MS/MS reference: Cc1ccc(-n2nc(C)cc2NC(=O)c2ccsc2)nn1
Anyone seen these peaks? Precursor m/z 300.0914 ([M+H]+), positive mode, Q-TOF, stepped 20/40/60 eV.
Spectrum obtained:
82.9958:9[C4H3S+] 110.9907:100[C5H3OS+] 190.0442:33[C9H8N3S+] 300.0919:6[C14H14N5OS+]
Collision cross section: 168.7
